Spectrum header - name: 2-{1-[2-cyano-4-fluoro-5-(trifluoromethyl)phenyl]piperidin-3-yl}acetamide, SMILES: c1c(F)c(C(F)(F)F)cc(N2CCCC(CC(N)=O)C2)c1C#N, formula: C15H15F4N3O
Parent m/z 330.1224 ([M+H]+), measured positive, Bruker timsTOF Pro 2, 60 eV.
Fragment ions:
#Peak m/z	I
190.028	0.36
198.069	0.43
199.076	0.41
215.025	0.98
217.039	1.00
231.054	0.39
253.051	0.73
255.055	0.71
267.059	0.46
268.065	0.96
269.071	0.87
283.086	0.58
